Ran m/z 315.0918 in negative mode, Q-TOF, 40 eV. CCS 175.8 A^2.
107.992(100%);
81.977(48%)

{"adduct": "[M-H]-", "formula": "C15H16N4O2S", "groups": "amide, nitrile, thiophene, pyrazole", "smiles": "CCn1cc(C2OCCC2NC(=O)c2sccc2C#N)cn1", "name": "3-cyano-N-[(2R,3S)-2-(1-ethyl-1H-pyrazol-4-yl)oxolan-3-yl]thiophene-2-carboxamide"}
